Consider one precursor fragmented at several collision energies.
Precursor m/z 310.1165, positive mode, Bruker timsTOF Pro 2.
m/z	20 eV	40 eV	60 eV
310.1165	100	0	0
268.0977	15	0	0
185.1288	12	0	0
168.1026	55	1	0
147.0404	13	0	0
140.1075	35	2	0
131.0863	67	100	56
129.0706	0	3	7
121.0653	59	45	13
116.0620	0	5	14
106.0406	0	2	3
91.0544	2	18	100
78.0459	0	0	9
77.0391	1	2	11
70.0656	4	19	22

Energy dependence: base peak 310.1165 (C15H17N3NaO3+) at low CE -> 91.0544 (C7H7+) at high CE.
1. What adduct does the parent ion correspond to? [M+Na]+
2. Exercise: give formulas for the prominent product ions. 168.1026 C9H14NO2+, 147.0404 C7H8NaO2+, 131.0863 C10H11+, 121.0653 C8H9O+, 116.0620 C9H8+, 91.0544 C7H7+, 77.0391 C6H5+
3. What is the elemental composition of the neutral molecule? C15H17N3O3
4. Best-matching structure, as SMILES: C=CCc1ccc(OCC(=O)Nc2cc[nH]n2)c(OC)c1
5. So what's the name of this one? 2-[2-methoxy-4-(prop-2-en-1-yl)phenoxy]-N-(1H-pyrazol-3-yl)acetamide
